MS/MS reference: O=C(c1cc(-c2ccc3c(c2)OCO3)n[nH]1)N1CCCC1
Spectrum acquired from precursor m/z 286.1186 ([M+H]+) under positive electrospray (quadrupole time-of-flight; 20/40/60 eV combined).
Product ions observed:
215.0456 : 1000 C11H7N2O3+
286.1193 : 698 C15H16N3O3+
160.0400 : 629
104.0504 : 76
101.0398 : 69
102.0348 : 60
77.0397 : 50 C6H5+
130.0293 : 46
157.0290 : 43
129.0344 : 40
187.0505 : 37 C10H7N2O2+
159.0443 : 37
Ion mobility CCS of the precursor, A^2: 257.1
